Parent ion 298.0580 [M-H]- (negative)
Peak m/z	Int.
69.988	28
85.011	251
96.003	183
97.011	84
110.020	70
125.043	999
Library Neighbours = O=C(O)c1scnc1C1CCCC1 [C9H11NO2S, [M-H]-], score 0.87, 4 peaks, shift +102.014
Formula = C13H17NO3S2
Smiles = CCc1cc(C(=O)NC2(C(=O)O)CCSC2)sc1C
Name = 3-(4-ethyl-5-methylthiophene-2-amido)thiolane-3-carboxylic acid
Instrument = Bruker timsTOF Pro 2
Collision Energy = 60 eV
Ccs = 176.3
